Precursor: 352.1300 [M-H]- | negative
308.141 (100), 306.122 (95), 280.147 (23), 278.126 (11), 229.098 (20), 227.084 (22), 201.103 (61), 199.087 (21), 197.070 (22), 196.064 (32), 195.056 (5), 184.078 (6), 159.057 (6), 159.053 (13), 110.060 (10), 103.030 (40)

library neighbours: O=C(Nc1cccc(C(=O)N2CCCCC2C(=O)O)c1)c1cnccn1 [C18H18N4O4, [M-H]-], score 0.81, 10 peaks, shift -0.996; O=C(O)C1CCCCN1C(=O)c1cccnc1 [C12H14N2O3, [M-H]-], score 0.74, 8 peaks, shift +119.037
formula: C19H19N3O4
smiles: O=C(Nc1cccc(C(=O)N2CCCCC2C(=O)O)c1)c1ccccn1
instrument: Bruker timsTOF Pro 2
collision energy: 40 eV
ccs: 195.4
